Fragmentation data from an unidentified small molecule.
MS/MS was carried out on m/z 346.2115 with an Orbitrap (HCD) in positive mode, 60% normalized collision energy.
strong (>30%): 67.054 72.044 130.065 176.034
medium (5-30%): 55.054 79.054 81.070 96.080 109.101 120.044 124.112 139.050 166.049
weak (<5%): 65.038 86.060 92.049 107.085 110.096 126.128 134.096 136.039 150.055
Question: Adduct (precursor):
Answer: [M+H]+
Question: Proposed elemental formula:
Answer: C19H27N3O3
Question: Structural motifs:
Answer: amide, methoxy, urea, benzene ring, pyrrolidine
Question: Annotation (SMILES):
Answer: COc1ccc(C(=O)N(C)C)cc1NC(=O)N1CCCC1C1CCC1
